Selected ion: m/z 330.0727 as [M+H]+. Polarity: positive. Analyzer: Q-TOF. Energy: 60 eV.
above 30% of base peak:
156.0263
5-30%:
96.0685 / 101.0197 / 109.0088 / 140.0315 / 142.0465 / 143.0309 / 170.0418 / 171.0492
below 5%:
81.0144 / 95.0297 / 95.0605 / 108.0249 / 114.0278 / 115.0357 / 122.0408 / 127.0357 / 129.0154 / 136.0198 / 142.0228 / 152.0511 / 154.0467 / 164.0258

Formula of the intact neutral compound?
C13H13F2N3O3S
Assigned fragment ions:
170.0418 C8H6F2NO+, 156.0263 C7H4F2NO+, 143.0309 C7H5F2O+, 142.0465 C7H6F2N+, 140.0315 C7H4F2N+, 109.0088 C6H2FO+, 101.0197 C5H3F2+, 96.0685 C5H8N2+
Sum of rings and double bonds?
8
Canonical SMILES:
C1CN(S(=O)(=O)c2cn(C)c(C)n2)c2c(F)ccc(F)c2O1
